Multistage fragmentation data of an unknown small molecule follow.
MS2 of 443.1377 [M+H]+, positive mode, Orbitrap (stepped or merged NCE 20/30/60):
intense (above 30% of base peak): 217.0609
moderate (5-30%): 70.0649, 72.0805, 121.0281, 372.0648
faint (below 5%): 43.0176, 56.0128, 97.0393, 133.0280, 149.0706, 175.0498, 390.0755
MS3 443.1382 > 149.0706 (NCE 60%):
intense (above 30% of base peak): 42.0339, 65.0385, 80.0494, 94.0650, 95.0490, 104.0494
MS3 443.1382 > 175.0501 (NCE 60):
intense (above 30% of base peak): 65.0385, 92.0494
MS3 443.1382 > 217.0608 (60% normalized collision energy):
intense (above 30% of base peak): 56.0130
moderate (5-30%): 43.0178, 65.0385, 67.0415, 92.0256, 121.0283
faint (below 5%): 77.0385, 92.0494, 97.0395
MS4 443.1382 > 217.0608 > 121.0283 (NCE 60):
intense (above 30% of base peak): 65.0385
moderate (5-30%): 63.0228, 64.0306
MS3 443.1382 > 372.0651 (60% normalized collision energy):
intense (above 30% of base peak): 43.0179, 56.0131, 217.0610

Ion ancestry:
C21H23N4O5S+ -(C13H14N2O4S)-> C8H9N2O+
C21H23N4O5S+ -(C12H16N2O3S)-> C9H7N2O2+
C21H23N4O5S+ -(C10H14N2O2S)-> C11H9N2O3+ -(C4H4N2O)-> C7H5O2+
C21H23N4O5S+ -(C4H9N)-> C17H14N3O5S+
formula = C21H22N4O5S
smiles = Cc1nc(COc2ccc(C(=O)Nc3ccc(S(=O)(=O)N(C)C4CC4)cc3)cc2)no1
